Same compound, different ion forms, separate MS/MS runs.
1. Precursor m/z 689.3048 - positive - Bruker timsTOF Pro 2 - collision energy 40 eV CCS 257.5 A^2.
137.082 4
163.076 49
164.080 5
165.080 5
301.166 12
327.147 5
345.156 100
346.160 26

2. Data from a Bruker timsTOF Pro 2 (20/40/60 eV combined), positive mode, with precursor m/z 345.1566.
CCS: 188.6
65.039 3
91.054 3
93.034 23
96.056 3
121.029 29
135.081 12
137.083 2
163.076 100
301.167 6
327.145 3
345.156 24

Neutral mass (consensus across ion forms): 344.1488 from 689.3048 as [2M+H]+, 344.1493 from 345.1566 as [M+H]+
Formula	C17H20N4O4
Fragments	from the [2M+H]+ precursor, 345.156 C17H21N4O4+; 327.147 C17H19N4O3+; 301.166 C16H21N4O2+; 163.076 C10H11O2+; 137.082 C6H9N4+
Smiles	CCCOc1cccc(C(=O)N2Cc3nnc(C)n3CC2C(=O)O)c1
